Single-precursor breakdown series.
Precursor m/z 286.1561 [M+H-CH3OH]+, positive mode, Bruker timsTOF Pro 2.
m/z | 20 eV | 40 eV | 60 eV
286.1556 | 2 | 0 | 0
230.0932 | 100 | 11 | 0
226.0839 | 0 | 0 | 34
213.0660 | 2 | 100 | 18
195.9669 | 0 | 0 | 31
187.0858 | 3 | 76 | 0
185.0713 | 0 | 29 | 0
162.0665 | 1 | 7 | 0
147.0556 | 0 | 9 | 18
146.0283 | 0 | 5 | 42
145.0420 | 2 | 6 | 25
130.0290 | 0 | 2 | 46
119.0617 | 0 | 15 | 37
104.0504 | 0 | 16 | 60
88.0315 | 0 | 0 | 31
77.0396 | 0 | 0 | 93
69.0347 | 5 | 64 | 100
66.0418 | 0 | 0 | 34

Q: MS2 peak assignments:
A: 147.0556 C8H7N2O+, 119.0617 C7H7N2+, 88.0315 C7H4+, 77.0396 C6H5+, 69.0347 C4H5O+
Q: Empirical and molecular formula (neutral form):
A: C17H23N3O3
Q: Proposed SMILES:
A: COc1ccc(C(C)CN2CCOCC2c2nc(C)no2)cc1
